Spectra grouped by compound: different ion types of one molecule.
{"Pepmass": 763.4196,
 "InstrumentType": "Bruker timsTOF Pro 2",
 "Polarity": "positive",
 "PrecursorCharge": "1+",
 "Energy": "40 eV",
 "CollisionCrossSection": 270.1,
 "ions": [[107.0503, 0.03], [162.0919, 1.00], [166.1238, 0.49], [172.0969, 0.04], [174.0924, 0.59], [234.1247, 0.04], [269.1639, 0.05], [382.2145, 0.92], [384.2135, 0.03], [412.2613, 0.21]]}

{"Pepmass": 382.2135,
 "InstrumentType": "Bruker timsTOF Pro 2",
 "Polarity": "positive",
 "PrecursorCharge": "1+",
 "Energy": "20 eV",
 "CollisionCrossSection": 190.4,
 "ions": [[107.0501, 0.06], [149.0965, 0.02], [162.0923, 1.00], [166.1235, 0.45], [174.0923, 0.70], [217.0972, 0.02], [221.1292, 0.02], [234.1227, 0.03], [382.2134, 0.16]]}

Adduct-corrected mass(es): 381.2062 from 763.4196 as [2M+H]+; 381.2062 from 382.2135 as [M+H]+.
Question: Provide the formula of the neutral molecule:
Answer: C22H27N3O3
Question: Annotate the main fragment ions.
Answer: from the [2M+H]+ precursor, 382.2145 C22H28N3O3+, 269.1639 C17H21N2O+, 174.0924 C11H12NO+, 166.1238 C10H16NO+, 162.0919 C10H12NO+
Question: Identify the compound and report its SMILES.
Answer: CC(CCc1ccc(O)cc1)NC(=O)NCc1ccc(N2CCCC2=O)cc1
